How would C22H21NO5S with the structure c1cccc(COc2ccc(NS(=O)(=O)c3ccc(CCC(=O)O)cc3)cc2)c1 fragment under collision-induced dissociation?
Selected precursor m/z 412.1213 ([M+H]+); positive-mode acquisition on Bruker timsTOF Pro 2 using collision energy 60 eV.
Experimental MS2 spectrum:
153.0712	13
121.0534	7
119.0865	7
108.0448	64	C6H6NO+
107.0483	20	C7H7O+
93.0575	31	C6H7N+
91.0544	100	C7H7+
80.0494	7	C5H6N+
Ion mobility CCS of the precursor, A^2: 203.6
